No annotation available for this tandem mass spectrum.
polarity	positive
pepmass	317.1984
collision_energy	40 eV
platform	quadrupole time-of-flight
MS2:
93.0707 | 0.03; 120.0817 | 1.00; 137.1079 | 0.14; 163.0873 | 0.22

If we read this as [M+H]+, the neutral should be 317.1984 - 1.0073 = 316.1911 Da.
My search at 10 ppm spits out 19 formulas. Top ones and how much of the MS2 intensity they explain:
C10H24N10S +1.6 ppm, 100%
C17H24N4O2 +3.8 ppm, 100%
C12H25ClN8 +6.5 ppm, 100%
Fragment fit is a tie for C17H24N4O2 and C10H24N10S. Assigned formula C17H24N4O2 (+3.8 ppm, RDBE 8).
Proposed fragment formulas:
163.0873 C9H11N2O+, loss of C8H14N2O
137.1079 C8H13N2+, loss of C9H12N2O2
120.0817 C8H10N+, loss of C9H15N3O2
The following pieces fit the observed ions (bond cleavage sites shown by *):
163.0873 *C(=O)NCc1ccc(C)c(C)n1
137.1079 *NCc1ccc(C)c(C)n1
120.0817 *Cc1ccc(C)c(C)n1
Name: 3-[(1-cyclopropyl-5-oxopyrrolidin-3-yl)methyl]-1-[(5,6-dimethylpyridin-2-yl)methyl]urea; Formula: C17H24N4O2; SMILES: C(=O)(NCc1ccc(C)c(C)n1)NCC1CC(=O)N(C2CC2)C1
